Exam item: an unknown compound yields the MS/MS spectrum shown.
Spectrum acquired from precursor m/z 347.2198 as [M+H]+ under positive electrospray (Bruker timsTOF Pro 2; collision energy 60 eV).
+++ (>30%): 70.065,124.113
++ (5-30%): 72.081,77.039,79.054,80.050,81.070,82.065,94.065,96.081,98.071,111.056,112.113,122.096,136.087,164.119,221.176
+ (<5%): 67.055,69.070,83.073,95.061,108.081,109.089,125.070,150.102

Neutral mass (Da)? 346.2117
Which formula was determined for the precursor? C17H27N6O2+
Note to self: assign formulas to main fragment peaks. 124.113 C8H14N+, 96.081 C6H10N+, 70.065 C4H8N+
What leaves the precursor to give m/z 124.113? C9H13N5O2
Formula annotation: C17H26N6O2
Name: 2-{3-[(3,5-dimethyl-1H-1,2,4-triazol-1-yl)methyl]piperidin-1-yl}-N-(5-methyl-1,2-oxazol-3-yl)propanamide
Predicted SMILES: Cc1nc(C)n(CC2CCCN(C(C)C(=O)Nc3cc(C)on3)C2)n1
